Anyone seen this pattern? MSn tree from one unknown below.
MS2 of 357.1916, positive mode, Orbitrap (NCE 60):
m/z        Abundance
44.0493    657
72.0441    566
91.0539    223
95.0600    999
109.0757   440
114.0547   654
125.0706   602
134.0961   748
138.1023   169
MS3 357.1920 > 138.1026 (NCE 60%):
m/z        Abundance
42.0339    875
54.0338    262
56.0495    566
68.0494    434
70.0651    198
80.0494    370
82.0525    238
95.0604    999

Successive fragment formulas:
C19H25N4O3+ -(C12H13NO3)-> C7H12N3+
ADDUCT: [M+H]+
FORMULA: C19H24N4O3
NAME: rac-(2R,3R)-N-(3-ethyl-4-methylphenyl)-4-methyl-3-(1-methyl-1H-pyrazol-4-yl)-5-oxomorpholine-2-carboxamide
SMILES: CCc1cc(NC(=O)C2OCC(=O)N(C)C2c2cnn(C)c2)ccc1C
